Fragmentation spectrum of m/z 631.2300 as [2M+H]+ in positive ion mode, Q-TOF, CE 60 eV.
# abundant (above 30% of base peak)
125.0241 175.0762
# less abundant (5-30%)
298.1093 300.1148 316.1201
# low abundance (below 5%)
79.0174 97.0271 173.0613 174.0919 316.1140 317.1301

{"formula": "C17H17NO5", "precursor_ion": "C34H35N2O10+", "groups": "carboxylic acid, amide, benzene ring, furan", "smiles": "CC1(C)Cc2ccc(C(=O)NCc3ccc(C(=O)O)o3)cc2O1"}
